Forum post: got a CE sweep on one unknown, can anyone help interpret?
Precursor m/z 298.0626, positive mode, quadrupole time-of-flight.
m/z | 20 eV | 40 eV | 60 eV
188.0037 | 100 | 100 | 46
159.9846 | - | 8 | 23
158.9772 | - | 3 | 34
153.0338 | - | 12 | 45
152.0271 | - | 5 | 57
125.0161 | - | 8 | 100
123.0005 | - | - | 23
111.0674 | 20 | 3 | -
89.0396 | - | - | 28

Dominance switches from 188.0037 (C8H8Cl2N+) to 125.0161 (C7H6Cl+) across the collision energy range.
Which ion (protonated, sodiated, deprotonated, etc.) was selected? [M+H]+
Based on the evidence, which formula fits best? C12H13Cl2N5
In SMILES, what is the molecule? Cc1c(Cl)cc(NCc2nnnn2C2CC2)cc1Cl
What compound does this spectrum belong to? 3,5-dichloro-N-[(1-cyclopropyl-1H-1,2,3,4-tetrazol-5-yl)methyl]-4-methylaniline
